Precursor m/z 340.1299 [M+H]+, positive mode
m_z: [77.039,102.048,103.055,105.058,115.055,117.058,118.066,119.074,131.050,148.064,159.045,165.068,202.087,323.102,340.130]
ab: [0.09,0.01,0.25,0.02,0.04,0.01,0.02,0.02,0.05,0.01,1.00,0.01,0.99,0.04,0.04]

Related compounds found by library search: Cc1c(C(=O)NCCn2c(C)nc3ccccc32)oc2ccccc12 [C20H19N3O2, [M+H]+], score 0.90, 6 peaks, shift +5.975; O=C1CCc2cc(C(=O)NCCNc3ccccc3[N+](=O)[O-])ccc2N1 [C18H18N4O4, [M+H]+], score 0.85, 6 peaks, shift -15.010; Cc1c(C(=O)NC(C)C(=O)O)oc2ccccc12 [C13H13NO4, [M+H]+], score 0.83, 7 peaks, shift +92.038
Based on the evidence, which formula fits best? C18H17N3O4
Give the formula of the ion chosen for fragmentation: C18H18N3O4+
What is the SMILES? Cc1c(C(=O)NCCNc2ccc([N+](=O)[O-])cc2)oc2ccccc12
Instrument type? Bruker timsTOF Pro 2
Collision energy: 20/40/60 eV combined
Collision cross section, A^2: 187.9
